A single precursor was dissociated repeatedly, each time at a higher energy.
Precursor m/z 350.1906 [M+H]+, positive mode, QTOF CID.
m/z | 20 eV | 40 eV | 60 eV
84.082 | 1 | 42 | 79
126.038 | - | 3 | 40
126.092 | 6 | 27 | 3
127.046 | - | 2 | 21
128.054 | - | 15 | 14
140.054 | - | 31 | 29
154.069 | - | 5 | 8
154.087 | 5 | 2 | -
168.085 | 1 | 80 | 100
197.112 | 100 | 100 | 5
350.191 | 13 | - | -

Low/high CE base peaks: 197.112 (C10H17N2S+) / 168.085 (C9H14NS+).
Fragment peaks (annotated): 197.112 C10H17N2S+, 168.085 C9H14NS+, 140.054 C7H10NS+, 128.054 C6H10NS+, 127.046 C6H9NS+, 126.092 C7H12NO+, 126.038 C6H8NS+, 84.082 C5H10N+. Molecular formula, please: C18H27N3O2S. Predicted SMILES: C(C)(=O)NC1(C(=O)N2CCCC(c3nc(C)c(C)s3)C2)CCCC1.
